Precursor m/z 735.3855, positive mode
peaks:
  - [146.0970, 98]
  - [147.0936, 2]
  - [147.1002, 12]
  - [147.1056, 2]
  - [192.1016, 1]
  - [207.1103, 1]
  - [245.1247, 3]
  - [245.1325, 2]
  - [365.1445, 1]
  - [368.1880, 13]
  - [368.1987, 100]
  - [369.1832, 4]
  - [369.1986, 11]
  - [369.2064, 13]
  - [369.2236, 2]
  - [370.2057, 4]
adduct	[2M+H]+
neutral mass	367.1896
formula	C21H25N3O3
precursor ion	C42H51N6O6+
fragments	368.1987 C21H26N3O3+; 146.0970 C10H12N+
smiles	COc1cccc(NC(=O)CN(C)C(=O)CN2CCc3ccccc3C2)c1
instrument	Bruker timsTOF Pro 2
collision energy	20/40/60 eV combined
